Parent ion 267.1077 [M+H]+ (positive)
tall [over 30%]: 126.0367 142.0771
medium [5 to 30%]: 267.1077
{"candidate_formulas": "C13H21Cl2F (0.0 ppm), C12H15FN4S (+1.0 ppm), C11H17ClF2N2O (+2.5 ppm), C10H17F2N2O2P (+3.2 ppm), C9H16F2N4OS (-3.3 ppm); 9 CHNOPSFCl formulas within 5 ppm", "formula": "C12H15FN4S", "groups": "thiazole, pyrimidine, aryl fluoride", "smiles": "CCc1ncnc(NCc2sc(C)nc2C)c1F", "instrument": "Orbitrap ID-X", "collision_energy": "NCE 20%"}
